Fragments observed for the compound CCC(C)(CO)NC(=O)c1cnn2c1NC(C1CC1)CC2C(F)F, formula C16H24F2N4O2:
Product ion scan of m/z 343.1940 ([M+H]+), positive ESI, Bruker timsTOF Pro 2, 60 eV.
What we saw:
+++, >30% | 162.067, 109.045 [C7H6F+], 91.055 [C7H7+]
++, 5-30% | 198.048 [C8H6F2N3O+], 110.035 [C4H4N3O+], 120.056 [C6H6N3+], 111.061, 119.036
